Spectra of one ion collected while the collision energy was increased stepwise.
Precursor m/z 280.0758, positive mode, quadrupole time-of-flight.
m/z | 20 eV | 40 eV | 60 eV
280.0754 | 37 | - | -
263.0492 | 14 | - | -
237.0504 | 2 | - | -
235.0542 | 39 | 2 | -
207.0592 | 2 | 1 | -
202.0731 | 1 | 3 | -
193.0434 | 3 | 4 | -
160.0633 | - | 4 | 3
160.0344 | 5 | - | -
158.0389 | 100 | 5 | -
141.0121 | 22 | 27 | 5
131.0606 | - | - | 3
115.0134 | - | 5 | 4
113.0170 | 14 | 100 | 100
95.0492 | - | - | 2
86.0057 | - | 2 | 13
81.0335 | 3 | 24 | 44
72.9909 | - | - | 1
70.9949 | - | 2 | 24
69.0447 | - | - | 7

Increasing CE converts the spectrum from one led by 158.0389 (C5H8N3OS+) to one led by 113.0170 (C4H5N2S+).
Question: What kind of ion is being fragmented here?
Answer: [M+H]+
Question: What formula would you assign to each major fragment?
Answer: 263.0492 C12H11N2O3S+, 235.0542 C11H11N2O2S+, 158.0389 C5H8N3OS+, 141.0121 C5H5N2OS+, 113.0170 C4H5N2S+, 86.0057 C3H4NS+, 81.0335 C5H5O+
Question: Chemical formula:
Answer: C12H13N3O3S
Question: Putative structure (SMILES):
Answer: NC(=O)Cc1csc(NC(=O)CCc2ccco2)n1
